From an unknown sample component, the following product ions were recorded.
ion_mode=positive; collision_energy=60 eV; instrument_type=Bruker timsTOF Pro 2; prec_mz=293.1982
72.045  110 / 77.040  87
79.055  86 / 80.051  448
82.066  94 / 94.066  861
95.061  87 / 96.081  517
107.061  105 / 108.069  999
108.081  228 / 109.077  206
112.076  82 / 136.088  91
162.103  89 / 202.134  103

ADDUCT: [M+H]+
NEUTRAL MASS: 292.1899
PRECURSOR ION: C15H25N4O2+
FRAGMENTS: 109.077 C6H9N2+; 108.081 C7H10N+; 108.069 C6H8N2+; 107.061 C6H7N2+; 96.081 C6H10N+; 94.066 C6H8N+; 80.051 C5H6N+; 72.045 C3H6NO+
FORMULA: C15H24N4O2
RDBE: 6
GROUPS: amide, alcohol, tertiary amine, piperidine, pyrimidine
SMILES: Cc1cc(CN2CCCC(O)(CC(=O)N(C)C)C2)ncn1
